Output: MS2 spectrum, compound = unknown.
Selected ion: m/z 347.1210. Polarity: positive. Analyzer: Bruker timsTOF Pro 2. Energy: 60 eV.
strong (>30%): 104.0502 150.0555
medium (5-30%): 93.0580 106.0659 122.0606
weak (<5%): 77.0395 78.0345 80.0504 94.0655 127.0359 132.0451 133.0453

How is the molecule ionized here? [M+H]+
Q: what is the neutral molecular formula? C18H16F2N2O3
Canonical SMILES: O=C(O)C(Cc1ccncc1)NC(=O)C1CC1c1ccc(F)c(F)c1
Assigned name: 2-{[2-(3,4-difluorophenyl)cyclopropyl]formamido}-3-(pyridin-4-yl)propanoic acid
